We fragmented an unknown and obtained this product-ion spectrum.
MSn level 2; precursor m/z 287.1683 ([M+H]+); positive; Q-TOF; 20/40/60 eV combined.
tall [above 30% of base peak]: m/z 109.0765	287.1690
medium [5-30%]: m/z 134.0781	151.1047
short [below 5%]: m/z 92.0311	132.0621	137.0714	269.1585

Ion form [M+H]+; neutral M computed as 287.1683 - 1.0073 = 286.1610.
Even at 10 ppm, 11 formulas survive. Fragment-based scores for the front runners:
C15H24ClFN2 -0.6 ppm, 59%
C13H20F2N4O +1.8 ppm, 100%
C16H19FN4 +5.8 ppm, 59%
Second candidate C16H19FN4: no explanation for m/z 134.0781. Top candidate C13H20F2N4O: C6H10F2N+.
Note: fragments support C13H20F2N4O best. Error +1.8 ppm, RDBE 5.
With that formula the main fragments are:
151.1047 C6H13F2N2+, loss of C7H8N2O
137.0714 C7H9N2O+, loss of C6H12F2N2
134.0781 C6H10F2N+, loss of C7H11N3O
109.0765 C6H9N2+, loss of C7H12F2N2O
92.0311 C3H4F2N+, loss of C10H17N3O
Proposed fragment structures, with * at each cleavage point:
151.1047 *NC1CCN(CC(F)F)C1
137.0714 *C(=O)Cc1c(C)n[nH]c1C
134.0781 *C1CCN(CC(F)F)C1
109.0765 *Cc1c(C)n[nH]c1C
Compound: Cc1n[nH]c(C)c1CC(=O)NC1CCN(CC(F)F)C1; Formula: C13H20F2N4O
